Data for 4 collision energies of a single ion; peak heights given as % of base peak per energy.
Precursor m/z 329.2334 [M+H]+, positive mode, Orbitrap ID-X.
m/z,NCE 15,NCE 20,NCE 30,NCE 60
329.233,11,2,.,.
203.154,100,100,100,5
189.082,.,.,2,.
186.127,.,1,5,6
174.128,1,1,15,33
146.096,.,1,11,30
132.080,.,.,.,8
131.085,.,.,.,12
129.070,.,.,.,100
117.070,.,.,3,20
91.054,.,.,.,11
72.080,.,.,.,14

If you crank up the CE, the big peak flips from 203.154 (C13H19N2+) to 129.070 (C10H9+).
Fragments	203.154 C13H19N2+, 174.128 C12H16N+, 146.096 C10H12N+, 131.085 C10H11+, 129.070 C10H9+, 117.070 C9H9+, 91.054 C7H7+, 72.080 C4H10N+
Formula	C19H28N4O
Smiles	CC(c1nc(C(C)(C)C)no1)N1CC(CN)C(c2ccccc2)C1
